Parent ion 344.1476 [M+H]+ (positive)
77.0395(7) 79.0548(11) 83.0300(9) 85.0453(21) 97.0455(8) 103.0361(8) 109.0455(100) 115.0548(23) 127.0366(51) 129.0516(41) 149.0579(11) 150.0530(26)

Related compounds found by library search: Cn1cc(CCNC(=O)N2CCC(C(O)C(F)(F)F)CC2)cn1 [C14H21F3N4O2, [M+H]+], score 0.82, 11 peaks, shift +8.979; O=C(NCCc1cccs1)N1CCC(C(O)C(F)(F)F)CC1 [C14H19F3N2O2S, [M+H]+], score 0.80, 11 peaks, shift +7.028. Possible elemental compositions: C12H26FN3O3S2 (+1.1 ppm), C17H20F3NO3 (+2.3 ppm), C19H21NO5 (-4.8 ppm); 54 CHNOPSFCl formulas within 10 ppm. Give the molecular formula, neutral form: C17H20F3NO3. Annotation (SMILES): N1(C(=O)C2(O)Cc3ccccc3C2)CCC(C(O)C(F)(F)F)CC1. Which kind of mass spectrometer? Bruker timsTOF Pro 2. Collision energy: 60 eV.
